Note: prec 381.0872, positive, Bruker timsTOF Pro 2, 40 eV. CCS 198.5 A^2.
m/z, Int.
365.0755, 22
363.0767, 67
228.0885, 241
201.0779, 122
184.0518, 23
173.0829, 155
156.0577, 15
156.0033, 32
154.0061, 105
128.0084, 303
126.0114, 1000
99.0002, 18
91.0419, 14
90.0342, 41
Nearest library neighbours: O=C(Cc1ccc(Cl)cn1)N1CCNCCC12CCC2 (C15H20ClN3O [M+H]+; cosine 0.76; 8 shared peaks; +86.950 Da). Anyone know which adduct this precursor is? [M+H]+. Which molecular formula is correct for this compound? C18H13ClN6O2. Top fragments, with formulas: 228.0885 C11H10N5O+; 154.0061 C7H5ClNO+; 126.0114 C6H5ClN+. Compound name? 2-(5-chloropyridin-2-yl)-N-(4-{4-oxo-1H,4H,5H-pyrazolo[3,4-d]pyrimidin-1-yl}phenyl)acetamide. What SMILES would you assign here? O=C(Cc1ccc(Cl)cn1)Nc1ccc(-n2ncc3c(=O)[nH]cnc32)cc1.
